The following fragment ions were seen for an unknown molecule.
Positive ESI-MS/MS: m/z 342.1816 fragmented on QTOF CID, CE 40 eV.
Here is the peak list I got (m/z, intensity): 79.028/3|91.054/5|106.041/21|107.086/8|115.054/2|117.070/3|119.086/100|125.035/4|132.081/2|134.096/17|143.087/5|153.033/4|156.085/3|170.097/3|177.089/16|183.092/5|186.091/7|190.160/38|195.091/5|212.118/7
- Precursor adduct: [M+H]+
- Top-ranked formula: C19H23N3O3
- Output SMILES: Cc1cccc(C)c1CN(CC(C)C)C(=O)c1cnc(C(=O)O)cn1
